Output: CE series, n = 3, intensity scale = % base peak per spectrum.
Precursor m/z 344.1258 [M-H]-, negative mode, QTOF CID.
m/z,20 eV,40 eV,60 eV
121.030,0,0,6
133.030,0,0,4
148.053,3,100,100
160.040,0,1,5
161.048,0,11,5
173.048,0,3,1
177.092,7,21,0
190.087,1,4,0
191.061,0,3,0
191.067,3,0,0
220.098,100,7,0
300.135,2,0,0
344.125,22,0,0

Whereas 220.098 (C12H14NO3-) is the most intense fragment under gentle conditions, 148.053 (C7H6N3O-) prevails under harsh ones.
{"fragments": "220.098 C12H14NO3-, 177.092 C11H13O2-, 161.048 C9H7NO2-, 148.053 C7H6N3O-", "formula": "C17H19N3O5", "smiles": "CCOc1ccc2c(c1)CC(C(=O)Nc1ccn(CC(=O)O)n1)CO2"}
